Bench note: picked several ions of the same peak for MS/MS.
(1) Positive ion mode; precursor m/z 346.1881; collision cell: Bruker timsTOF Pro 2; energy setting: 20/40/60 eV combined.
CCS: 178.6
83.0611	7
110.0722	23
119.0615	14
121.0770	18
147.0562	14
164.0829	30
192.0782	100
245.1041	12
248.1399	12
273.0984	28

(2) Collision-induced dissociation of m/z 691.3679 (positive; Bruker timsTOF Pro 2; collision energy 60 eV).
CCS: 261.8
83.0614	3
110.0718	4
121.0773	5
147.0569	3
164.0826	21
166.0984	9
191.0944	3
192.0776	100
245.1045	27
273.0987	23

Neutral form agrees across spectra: 345.1808 from 346.1881 as [M+H]+; 345.1803 from 691.3679 as [2M+H]+.
Neutral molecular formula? C17H23N5O3
For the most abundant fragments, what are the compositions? from the [M+H]+ precursor, 273.0984 C13H13N4O3+, 192.0782 C9H10N3O2+, 164.0829 C8H10N3O+, 121.0770 C7H9N2+, 110.0722 C5H8N3+
SMILES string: Cn1cc(C2C(C(=O)NCc3ccno3)CC(=O)N2C(C)(C)C)cn1
